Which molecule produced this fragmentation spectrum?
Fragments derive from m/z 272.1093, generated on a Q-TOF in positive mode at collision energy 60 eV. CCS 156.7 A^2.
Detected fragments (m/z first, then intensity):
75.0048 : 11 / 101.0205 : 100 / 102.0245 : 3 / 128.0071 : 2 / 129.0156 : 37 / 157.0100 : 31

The [M+H]+ assignment implies a neutral mass of 272.1093 - 1.0073 = 271.1020 Da.
Elemental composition C13H15F2NO3 (+0.1 ppm, RDBE 6), picked from 24 formulas within 10 ppm.
Fragment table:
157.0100 C7H3F2O2+, loss of C6H13NO
129.0156 C6H3F2O+, loss of C7H13NO2
101.0205 C5H3F2+, loss of C8H13NO3
Proposed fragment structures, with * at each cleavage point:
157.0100 *C(=O)c1cc(F)c(O)c(F)c1
129.0156 *c1cc(F)c(O)c(F)c1
Final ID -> CC1CCOCCN1C(=O)c1cc(F)c(O)c(F)c1 | C13H15F2NO3
